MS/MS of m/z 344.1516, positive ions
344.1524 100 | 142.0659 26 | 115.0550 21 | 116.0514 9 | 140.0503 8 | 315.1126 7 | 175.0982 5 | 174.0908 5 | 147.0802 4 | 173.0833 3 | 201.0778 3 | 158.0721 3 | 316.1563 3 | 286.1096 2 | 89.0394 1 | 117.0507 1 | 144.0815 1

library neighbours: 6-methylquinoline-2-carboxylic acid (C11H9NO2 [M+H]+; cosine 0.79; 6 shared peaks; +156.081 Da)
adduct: [M+H]+
formula: C20H17N5O
fragments: 142.0659 C10H8N+, 116.0514 C8H6N+, 115.0550 C9H7+
rdbe: 15
smiles: c1cc(C#N)ccc1C1(C(=O)Nc2cccc(-c3n[nH]c(C)n3)c2)CC1
instrument: Bruker timsTOF Pro 2
collision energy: 20/40/60 eV combined
ccs: 195.8
